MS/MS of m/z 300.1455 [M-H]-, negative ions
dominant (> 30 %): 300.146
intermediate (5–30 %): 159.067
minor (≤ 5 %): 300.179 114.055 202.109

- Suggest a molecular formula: C15H19N5O2
- Propose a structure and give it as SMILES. O=C(NCCNc1cc(-n2cccc2)ncn1)C1CCCO1
- MS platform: Orbitrap ID-X
- CE: NCE 20%
